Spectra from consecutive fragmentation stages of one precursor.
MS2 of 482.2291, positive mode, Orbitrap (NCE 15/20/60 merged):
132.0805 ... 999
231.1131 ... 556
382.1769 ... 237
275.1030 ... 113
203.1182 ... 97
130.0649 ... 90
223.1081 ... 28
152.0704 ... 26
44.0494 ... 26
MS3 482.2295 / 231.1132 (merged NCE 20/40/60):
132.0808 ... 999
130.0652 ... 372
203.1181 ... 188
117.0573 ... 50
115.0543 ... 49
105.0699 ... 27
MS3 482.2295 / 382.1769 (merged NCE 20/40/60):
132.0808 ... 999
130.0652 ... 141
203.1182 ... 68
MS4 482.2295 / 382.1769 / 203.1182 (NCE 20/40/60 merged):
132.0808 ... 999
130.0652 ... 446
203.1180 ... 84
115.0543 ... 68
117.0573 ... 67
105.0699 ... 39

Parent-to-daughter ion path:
C26H32N3O6+, minus C13H17NO4 gives C13H15N2O2+
C26H32N3O6+, minus C5H8O2 gives C21H24N3O4+, minus C9H9NO3 gives C12H15N2O+
1. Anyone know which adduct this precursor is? [M+H]+
2. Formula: C26H31N3O6
3. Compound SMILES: CC(NC(=O)C1Cc2ccccc2CN1C(=O)OC(C)(C)C)C(=O)Nc1ccc2c(c1)OCCO2
